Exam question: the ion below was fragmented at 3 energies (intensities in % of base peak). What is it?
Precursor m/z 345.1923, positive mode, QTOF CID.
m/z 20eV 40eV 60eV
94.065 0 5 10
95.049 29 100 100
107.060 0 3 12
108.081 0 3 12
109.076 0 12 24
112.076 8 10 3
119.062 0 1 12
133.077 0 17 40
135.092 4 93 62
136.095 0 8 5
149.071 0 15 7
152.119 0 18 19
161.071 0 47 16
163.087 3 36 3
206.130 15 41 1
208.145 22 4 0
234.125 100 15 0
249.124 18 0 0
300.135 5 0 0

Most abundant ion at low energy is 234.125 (C12H16N3O2+); at high energy it is 95.049 (C6H7O+).
ADDUCT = [M+H]+
FRAGMENTS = 249.124 C13H17N2O3+, 234.125 C12H16N3O2+, 208.145 C11H18N3O+, 206.130 C11H16N3O+, 163.087 C9H11N2O+, 161.071 C9H9N2O+, 152.119 C8H14N3+, 149.071 C8H9N2O+
FORMULA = C18H24N4O3
SMILES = CCN1C(=O)CC(C(=O)NCc2occc2C)C1c1cnn(C)c1C
